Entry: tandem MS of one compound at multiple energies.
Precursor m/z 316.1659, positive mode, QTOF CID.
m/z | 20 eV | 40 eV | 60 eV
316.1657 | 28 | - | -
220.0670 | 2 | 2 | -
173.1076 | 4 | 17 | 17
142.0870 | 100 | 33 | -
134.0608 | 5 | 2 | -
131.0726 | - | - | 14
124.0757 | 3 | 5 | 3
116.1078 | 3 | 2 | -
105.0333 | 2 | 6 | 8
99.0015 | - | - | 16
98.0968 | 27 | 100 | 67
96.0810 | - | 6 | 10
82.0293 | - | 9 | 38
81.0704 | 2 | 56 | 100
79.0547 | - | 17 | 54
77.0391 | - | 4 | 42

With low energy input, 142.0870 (C7H12NO2+) is the prominent product ion; with high energy input, 81.0704 (C6H9+) is.
{"adduct": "[M+H]+", "fragments": "142.0870 C7H12NO2+, 131.0726 C9H9N+, 98.0968 C6H12N+, 82.0293 C4H4NO+, 81.0704 C6H9+, 79.0547 C6H7+, 77.0391 C6H5+", "formula": "C17H21N3O3", "smiles": "Cc1noc(-c2ccccc2)c1NC(=O)N1CC(C)CC(O)C1"}
